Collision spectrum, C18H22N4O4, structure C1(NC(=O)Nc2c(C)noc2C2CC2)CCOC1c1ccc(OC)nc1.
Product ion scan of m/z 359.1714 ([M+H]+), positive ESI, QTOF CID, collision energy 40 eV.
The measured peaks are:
94.066 ... 8;
112.076 ... 22;
122.061 ... 9;
139.087 ... 7;
148.076 ... 8;
150.055 ... 8;
160.076 ... 11;
165.103 ... 17;
177.103 ... 10;
178.082 ... 12;
195.113 ... 15;
221.092 ... 100
